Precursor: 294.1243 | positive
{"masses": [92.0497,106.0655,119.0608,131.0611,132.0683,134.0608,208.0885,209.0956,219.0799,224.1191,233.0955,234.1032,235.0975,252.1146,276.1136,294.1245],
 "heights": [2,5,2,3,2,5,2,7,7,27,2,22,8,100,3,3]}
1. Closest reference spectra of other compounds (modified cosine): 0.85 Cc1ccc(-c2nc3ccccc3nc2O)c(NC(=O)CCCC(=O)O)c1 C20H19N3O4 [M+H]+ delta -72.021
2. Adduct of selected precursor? [M+H]+
3. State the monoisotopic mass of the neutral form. 293.1164
4. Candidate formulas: C17H15N3O2 (+2.0 ppm), C9H16F5N3O2 (+2.6 ppm), C10H12FN9O (+7.3 ppm), C10H20FN5S2 (+8.9 ppm), C8H18F3N3O5 (-9.7 ppm); 27 CHNOPSFCl formulas within 10 ppm
5. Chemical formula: C17H15N3O2
6. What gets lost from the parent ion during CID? C2H2O (ketene) to 252.1146
7. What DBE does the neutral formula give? 12
8. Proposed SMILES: CC(=O)Nc1c(C)cccc1-c1nc2ccccc2nc1O
9. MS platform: Bruker timsTOF Pro 2
10. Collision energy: stepped 20/40/60 eV
11. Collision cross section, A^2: 166.6
